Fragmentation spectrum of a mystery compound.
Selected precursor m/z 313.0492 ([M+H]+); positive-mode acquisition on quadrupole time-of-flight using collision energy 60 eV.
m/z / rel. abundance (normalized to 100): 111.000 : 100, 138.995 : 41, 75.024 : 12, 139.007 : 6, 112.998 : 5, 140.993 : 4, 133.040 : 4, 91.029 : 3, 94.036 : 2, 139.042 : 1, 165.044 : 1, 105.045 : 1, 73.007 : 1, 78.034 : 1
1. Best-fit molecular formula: C15H9ClN4O2
2. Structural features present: benzene ring; pyridine; aryl chloride
3. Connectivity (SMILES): Cc1noc2ncc(-c3nnc(-c4ccccc4Cl)o3)cc12
